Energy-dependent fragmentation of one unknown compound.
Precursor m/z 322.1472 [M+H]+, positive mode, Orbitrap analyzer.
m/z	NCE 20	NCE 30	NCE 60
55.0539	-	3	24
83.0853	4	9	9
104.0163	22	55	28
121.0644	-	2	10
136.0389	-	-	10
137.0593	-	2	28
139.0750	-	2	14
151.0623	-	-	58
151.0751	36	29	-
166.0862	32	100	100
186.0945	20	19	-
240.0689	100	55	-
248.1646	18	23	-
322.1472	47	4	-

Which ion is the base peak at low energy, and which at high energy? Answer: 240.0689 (C11H14NO3S+) and 166.0862 (C9H12NO2+), respectively.
- Dominant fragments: 248.1646 C15H22NO2+, 240.0689 C11H14NO3S+, 186.0945 C9H16NOS+, 166.0862 C9H12NO2+, 151.0751 C9H11O2+, 139.0750 C8H11O2+, 137.0593 C8H9O2+, 104.0163 C3H6NOS+
- Deduce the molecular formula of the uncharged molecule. C17H23NO3S
- Proposed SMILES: COc1ccc(OC)c(C2SCC(=O)N2C2CCCCC2)c1
